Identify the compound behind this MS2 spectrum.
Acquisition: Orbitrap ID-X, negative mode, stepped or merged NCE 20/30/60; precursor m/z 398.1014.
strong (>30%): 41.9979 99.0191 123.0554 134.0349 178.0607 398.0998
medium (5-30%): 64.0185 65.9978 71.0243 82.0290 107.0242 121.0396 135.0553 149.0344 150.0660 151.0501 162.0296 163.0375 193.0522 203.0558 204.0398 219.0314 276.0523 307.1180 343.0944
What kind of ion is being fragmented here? [M-H]-. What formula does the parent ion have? C19H17ClN5O3-. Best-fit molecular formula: C19H18ClN5O3. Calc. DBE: 13. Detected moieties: amide; benzene ring; indole; aryl chloride. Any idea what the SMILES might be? Cc1nn(CC(=O)NCCc2c[nH]c3ccc(Cl)cc23)c(=O)c2noc(C)c12. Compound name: N-[2-(5-CHLORO-1H-INDOL-3-YL)ETHYL]-2-{3,4-DIMETHYL-7-OXO-6H,7H-[1,2]OXAZOLO[3,4-D]PYRIDAZIN-6-YL}ACETAMIDE.
